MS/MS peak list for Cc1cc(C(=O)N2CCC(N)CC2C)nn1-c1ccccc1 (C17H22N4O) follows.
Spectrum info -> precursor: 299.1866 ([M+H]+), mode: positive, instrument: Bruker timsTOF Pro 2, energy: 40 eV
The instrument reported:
mz,intensity,formula
98.0971,7,C6H12N+
130.0664,2,
142.0535,8,C9H6N2+
185.0717,100,C11H9N2O+
Collision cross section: 175.1
